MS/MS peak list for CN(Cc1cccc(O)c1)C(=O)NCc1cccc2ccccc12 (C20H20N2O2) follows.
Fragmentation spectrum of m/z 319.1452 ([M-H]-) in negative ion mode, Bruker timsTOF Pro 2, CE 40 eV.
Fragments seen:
{"productMz": [93.034, 106.043, 121.052, 127.055, 134.061, 136.076],
 "h": [5, 55, 2, 4, 3, 100],
 "ion": ["C6H5O-", "C7H6O-", "C7H7NO-", "C10H7-", "C8H8NO-", "C8H10NO-"]}
Collision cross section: 178.3
